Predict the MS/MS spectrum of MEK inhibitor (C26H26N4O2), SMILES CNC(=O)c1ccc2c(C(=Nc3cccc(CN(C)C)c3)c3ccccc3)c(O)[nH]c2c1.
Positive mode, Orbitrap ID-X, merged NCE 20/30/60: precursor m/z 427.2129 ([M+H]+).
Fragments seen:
58.028 16
193.088 9
194.096 16
204.080 11
219.091 22
222.091 8
247.086 8
279.113 9
280.112 15
295.123 17
296.130 7
297.139 19
307.123 11
310.110 27
323.118 11
324.125 8
325.134 55
351.113 8
382.155 100
427.213 39
